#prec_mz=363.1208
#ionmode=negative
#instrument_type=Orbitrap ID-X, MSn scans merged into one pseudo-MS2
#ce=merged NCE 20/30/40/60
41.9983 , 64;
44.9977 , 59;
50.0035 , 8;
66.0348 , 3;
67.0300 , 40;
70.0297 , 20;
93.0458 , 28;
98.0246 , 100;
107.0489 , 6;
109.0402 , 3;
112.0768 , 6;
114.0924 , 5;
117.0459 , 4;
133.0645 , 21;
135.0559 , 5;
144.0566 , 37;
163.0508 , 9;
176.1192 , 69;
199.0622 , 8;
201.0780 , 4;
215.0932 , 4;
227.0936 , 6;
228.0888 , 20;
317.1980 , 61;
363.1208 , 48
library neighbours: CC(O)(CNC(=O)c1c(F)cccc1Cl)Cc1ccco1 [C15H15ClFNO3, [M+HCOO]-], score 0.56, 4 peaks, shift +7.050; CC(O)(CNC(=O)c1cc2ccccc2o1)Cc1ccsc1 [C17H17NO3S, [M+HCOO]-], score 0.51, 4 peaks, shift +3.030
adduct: [M-H]-
formula: C18H16N6O3
fragments: 144.0566 C8H6N3-; 93.0458 C5H5N2-; 70.0297 C3H4NO-; 67.0300 C3H3N2-; 41.9983 CNO-
smiles: O=C(CCc1nc(-c2ccco2)no1)NCc1ccnc(-n2ccnc2)c1
